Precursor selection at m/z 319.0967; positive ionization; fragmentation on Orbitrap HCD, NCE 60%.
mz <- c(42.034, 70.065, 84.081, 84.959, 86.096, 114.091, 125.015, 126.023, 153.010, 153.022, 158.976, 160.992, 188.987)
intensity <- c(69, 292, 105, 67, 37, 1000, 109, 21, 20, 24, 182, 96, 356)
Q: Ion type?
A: [M+H]+
Q: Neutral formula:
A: C14H20Cl2N2O2
Q: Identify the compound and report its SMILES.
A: N(CCN1CCOCC1)Cc1cc(Cl)cc(Cl)c1OC
